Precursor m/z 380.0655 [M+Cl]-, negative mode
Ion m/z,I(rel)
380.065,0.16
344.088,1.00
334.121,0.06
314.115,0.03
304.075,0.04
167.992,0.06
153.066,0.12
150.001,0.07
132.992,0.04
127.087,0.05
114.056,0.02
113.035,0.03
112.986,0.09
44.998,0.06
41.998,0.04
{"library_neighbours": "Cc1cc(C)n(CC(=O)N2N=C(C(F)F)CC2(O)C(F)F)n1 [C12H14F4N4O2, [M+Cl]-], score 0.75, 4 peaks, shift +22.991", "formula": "C14H17F2N3O3S", "fragments": "344.088 C14H16F2N3O3S-, 153.066 C7H9N2O2-, 112.986 C5H2FS-", "neutral_losses": "ClH (hydrogen chloride) to 344.088", "diagnostic_ions": "41.998 = cyanate", "smiles": "CNC(=O)C1CCCN1C(=O)CNC(=O)c1ccsc1C(F)F", "instrument": "Orbitrap ID-X", "collision_energy": "NCE 15/20/60 merged"}
